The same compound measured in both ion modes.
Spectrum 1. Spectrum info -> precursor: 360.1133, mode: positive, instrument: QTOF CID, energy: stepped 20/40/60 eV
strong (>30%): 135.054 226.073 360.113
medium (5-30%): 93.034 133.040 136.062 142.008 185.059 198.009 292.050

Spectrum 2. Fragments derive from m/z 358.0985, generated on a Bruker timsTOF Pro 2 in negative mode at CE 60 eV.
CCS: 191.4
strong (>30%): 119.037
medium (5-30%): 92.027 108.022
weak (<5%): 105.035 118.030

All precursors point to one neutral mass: 359.1060 from 360.1133 as [M+H]+, 359.1058 from 358.0985 as [M-H]-.
Q: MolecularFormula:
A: C16H17N5O3S
Q: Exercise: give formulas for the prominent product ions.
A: from the [M-H]- precursor, 119.037 C5H3N4-
Q: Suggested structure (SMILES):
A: O=S(=O)(Nc1nc2ncccn2n1)c1ccc(OC2CCCC2)cc1
